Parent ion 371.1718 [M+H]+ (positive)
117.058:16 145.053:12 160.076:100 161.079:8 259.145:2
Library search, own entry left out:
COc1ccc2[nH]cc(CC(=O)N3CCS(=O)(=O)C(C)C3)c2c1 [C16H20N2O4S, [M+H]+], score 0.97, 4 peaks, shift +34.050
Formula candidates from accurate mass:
C19H22N4O4 (+1.1 ppm), C10H21F3N10S (+5.9 ppm), C16H26N4O4S (-8.0 ppm); 77 CHNOPSFCl formulas within 10 ppm
Neutral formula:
C19H22N4O4
Propose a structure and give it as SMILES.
c1c(OC)ccc2c1ccn2CC(=O)N1CC(OC)CC1c1nnc(C)o1
Instrument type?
Bruker timsTOF Pro 2
Which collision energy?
40 eV
Collision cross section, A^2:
187.0
